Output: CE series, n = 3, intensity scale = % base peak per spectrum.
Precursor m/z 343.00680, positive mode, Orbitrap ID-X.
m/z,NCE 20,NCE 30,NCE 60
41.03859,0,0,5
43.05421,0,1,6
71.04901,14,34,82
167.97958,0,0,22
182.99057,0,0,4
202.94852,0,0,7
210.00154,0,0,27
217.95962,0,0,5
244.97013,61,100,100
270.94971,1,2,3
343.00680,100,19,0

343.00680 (C14H13Cl2N2O2S+) dominates at low energy and 244.97013 (C9H7Cl2N2S+) at high energy.
Adduct: [M+H]+
MS2 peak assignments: 244.97013 C9H7Cl2N2S+; 71.04901 C4H7O+
Which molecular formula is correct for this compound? C14H12Cl2N2O2S
Compound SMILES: O=C(Nc1nc(-c2ccc(Cl)cc2Cl)cs1)C1CCCO1
